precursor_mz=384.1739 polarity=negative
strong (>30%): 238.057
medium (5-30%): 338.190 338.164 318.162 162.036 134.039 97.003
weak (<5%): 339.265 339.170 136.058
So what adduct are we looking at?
[M+HCOO]-
Candidate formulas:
C17H23F2N3O2 (-0.4 ppm), C12H29N5O2S2 (-1.7 ppm), C10H23F2N9S (-2.4 ppm), C15H28F2NO3P (-5.3 ppm), C16H31Cl2NO2 (+7.4 ppm); 31 CHNOPSFCl formulas within 10 ppm
Deduce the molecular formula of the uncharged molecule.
C17H23F2N3O2
What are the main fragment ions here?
318.162 C17H21FN3O2-; 238.057 C11H8F2N2O2-; 162.036 C9H5FNO-; 134.039 C8H5FN-; 97.003 C3HN2O2-
double_bond_equivalents:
7
Structural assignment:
N(Cc1ccc(C(F)F)cc1)C(=O)N1CCCN(CCC)C(=O)C1
Instrument:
Bruker timsTOF Pro 2
CE:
40 eV
Collision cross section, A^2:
190.0
